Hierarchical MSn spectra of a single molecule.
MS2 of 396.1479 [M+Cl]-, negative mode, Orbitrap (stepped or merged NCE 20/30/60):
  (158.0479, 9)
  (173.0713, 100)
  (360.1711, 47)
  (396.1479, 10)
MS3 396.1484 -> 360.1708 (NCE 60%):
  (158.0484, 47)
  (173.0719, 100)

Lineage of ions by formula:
C22H23ClN3O2- -(ClH)-> C22H22N3O2-
FORMULA	C22H23N3O2
SMILES	Cn1c(=O)ccc2ccc(NC(=O)NC3(C)CCCc4ccccc43)cc21
